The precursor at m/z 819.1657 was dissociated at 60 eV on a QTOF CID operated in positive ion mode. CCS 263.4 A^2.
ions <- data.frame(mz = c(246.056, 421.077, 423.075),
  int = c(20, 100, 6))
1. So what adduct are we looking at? [2M+Na]+
2. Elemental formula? C19H18N4O2S2
